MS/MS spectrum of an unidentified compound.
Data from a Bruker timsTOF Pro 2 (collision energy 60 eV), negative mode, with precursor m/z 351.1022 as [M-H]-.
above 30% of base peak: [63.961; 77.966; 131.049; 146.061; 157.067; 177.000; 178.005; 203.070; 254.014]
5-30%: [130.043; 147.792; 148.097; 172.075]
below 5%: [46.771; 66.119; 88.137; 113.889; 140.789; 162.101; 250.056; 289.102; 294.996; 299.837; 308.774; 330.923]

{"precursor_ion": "C16H19N2O5S-", "formula": "C16H20N2O5S", "smiles": "S(=O)(=O)(NC1CCNC1)c1ccc2oc(C(=O)OCC)c(C)c2c1", "name": "ethyl 3-methyl-5-[(pyrrolidin-3-yl)sulfamoyl]-1-benzofuran-2-carboxylate"}
